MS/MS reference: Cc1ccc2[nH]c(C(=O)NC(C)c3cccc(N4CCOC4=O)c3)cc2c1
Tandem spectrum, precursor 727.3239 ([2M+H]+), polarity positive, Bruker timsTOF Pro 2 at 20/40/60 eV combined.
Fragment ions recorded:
# m/z	intensity	annotation
364.1671	100	C21H22N3O3+
190.0871	70	C11H12NO2+
132.0815	35	C9H10N+
175.0873	13	C10H11N2O+
321.1600	3	C20H21N2O2+
347.1393	3	C21H19N2O3+
146.0971	3	C10H12N+
Ion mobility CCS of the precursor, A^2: 257.9
